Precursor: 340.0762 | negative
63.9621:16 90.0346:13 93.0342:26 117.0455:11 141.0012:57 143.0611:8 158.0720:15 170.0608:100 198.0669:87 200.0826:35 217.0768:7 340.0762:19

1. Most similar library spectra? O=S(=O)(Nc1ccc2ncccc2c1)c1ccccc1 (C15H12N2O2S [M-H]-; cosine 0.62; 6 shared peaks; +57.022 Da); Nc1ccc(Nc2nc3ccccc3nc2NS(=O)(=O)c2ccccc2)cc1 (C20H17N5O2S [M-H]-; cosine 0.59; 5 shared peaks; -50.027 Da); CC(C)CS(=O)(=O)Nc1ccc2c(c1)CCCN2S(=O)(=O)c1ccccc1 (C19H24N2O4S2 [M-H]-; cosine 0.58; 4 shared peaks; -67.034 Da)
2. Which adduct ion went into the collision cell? [M-H]-
3. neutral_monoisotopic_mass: 341.0834
4. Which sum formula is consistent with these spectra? C17H15N3O3S
5. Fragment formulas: 200.0826 C11H10N3O-, 198.0669 C11H8N3O-, 141.0012 C6H5O2S-
6. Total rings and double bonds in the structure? 12
7. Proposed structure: Cn1nc(-c2ccccc2NS(=O)(=O)c2ccccc2)ccc1=O
8. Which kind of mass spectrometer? Orbitrap ID-X
9. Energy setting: 60% (normalized)
